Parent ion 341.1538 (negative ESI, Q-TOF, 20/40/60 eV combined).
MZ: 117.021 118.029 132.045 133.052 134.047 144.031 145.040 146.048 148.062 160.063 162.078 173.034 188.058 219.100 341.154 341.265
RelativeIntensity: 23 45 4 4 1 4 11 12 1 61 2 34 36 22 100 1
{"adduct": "[M-H]-", "formula": "C17H19FN6O", "smiles": "CN(CCc1ccc(F)cc1)C(=O)CN(C)c1ncnc2nc[nH]c12"}
